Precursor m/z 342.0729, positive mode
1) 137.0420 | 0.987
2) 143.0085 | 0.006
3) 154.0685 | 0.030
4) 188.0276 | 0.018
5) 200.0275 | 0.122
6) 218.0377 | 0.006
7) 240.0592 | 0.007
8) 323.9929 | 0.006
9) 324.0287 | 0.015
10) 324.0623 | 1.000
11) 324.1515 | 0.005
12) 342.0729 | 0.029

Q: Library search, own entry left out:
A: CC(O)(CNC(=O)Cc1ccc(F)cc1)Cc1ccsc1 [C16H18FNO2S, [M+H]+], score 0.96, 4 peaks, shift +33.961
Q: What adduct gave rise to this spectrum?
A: [M+H]+
Q: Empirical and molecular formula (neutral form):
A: C16H17ClFNO2S
Q: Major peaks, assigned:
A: 324.0623 C16H16ClFNOS+; 200.0275 C9H8ClFNO+; 154.0685 C8H12NS+; 137.0420 C8H9S+
Q: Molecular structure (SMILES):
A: CC(O)(CNC(=O)Cc1c(F)cccc1Cl)Cc1ccsc1
Q: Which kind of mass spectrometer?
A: Orbitrap ID-X
Q: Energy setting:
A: NCE 15
